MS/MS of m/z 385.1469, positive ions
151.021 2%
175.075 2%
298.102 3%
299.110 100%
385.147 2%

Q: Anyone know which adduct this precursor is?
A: [M+H]+
Q: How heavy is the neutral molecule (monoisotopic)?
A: 384.1395
Q: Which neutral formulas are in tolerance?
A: C22H24O4S (+0.2 ppm), C14H20N6O7 (+0.7 ppm), C13H23F6N2O2P (-1.3 ppm), C9H20F4N6O6 (+4.1 ppm), C18H23F2N2O3P (-4.7 ppm); 62 CHNOPSFCl formulas within 5 ppm
Q: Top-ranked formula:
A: C22H24O4S
Q: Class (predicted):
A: Chalcones and dihydrochalcones
Q: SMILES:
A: CSc1ccc(C(=O)C=Cc2cc(C)c(OC(C)(C)C(=O)O)c(C)c2)cc1
Q: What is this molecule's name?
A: Elafibranor
Q: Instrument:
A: Orbitrap ID-X
Q: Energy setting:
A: 20% (normalized)
